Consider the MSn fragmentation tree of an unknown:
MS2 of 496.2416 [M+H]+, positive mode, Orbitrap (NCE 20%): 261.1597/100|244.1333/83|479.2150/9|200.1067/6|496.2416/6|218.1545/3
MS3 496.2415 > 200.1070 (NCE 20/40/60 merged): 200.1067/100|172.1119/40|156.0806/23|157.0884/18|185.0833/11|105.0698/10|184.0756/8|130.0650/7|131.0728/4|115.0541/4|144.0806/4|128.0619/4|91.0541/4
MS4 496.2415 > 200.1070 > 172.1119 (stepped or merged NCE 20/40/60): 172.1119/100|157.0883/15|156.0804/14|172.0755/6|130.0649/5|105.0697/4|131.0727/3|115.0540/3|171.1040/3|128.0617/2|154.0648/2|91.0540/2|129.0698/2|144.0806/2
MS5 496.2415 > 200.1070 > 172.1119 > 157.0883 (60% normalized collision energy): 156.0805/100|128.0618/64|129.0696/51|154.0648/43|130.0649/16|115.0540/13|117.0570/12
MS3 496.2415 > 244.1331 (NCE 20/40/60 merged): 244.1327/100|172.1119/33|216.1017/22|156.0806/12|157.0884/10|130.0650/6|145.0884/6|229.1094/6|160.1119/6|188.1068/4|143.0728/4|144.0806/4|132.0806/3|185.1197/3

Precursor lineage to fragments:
C25H33F3N3O4+ -(C12H19F3N2O3)-> C13H14NO+ -(CO)-> C12H14N+ -(CH3)-> C11H11N+
C25H33F3N3O4+ -(C10H15F3N2O2)-> C15H18NO2+
1. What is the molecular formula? C25H32F3N3O4
2. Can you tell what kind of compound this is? Indolecarboxylic acids and derivatives
3. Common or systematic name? Silodosin
4. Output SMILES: CC(Cc1cc2c(c(C(N)=O)c1)N(CCCO)CC2)NCCOc1ccccc1OCC(F)(F)F
